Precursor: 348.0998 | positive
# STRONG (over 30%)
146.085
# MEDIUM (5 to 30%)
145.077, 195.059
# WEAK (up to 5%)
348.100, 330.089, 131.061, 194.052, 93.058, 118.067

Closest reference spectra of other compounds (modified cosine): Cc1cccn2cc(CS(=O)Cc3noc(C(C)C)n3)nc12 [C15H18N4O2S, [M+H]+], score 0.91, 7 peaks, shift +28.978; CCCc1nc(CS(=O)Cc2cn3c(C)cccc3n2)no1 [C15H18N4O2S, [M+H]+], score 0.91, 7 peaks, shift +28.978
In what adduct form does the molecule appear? [M+H]+
Which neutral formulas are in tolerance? C9H11F6N7O (-1.2 ppm), C10H18N7O3PS (-1.2 ppm), C14H16F3N3O2S (+2.9 ppm), C15H22ClNO4S (-9.5 ppm); 91 CHNOPSFCl formulas within 10 ppm
Chemical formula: C14H16F3N3O2S
Rings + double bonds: 7
What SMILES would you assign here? C(c1cn2c(C)cccc2n1)S(=O)C(C)C(=O)NCC(F)(F)F
Annotated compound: 2-({5-methylimidazo[1,2-a]pyridin-2-yl}methanesulfinyl)-N-(2,2,2-trifluoroethyl)propanamide
Instrument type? Bruker timsTOF Pro 2
Collision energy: 20/40/60 eV combined
CCS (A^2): 169.3
